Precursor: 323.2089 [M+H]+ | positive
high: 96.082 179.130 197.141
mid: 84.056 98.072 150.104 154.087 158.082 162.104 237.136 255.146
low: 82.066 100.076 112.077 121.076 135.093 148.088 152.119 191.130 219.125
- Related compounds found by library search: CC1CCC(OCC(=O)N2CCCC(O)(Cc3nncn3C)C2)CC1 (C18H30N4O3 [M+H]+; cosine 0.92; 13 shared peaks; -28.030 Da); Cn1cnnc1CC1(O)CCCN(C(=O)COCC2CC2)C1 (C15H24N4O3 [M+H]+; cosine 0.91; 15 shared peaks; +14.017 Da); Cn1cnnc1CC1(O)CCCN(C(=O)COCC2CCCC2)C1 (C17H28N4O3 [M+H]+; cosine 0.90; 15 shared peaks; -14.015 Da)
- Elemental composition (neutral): C16H26N4O3
- Calculated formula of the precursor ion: C16H27N4O3+
- Give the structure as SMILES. Cn1cnnc1CC1(O)CCCN(C(=O)COC2CCCC2)C1
- Instrument: Bruker timsTOF Pro 2
- CE: 40 eV
- Collision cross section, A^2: 176.2
